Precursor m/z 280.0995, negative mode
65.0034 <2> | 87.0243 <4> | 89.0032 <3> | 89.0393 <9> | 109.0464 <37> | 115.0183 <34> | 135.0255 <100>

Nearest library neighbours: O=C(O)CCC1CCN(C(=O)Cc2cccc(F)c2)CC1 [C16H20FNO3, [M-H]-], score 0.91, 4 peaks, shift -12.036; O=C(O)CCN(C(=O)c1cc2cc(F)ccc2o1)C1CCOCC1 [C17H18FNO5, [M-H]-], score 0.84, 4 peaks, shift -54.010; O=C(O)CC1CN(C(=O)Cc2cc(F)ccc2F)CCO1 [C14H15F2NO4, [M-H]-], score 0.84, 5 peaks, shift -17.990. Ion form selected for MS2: [M-H]-. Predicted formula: C14H16FNO4. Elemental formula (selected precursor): C14H15FNO4-. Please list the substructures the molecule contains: carboxylic acid, amide, benzene ring, morpholine, aryl fluoride. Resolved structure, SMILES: C(C(=O)N1CCOC(CC(=O)O)C1)c1cccc(F)c1. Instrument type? Bruker timsTOF Pro 2. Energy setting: 60 eV. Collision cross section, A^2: 164.5.
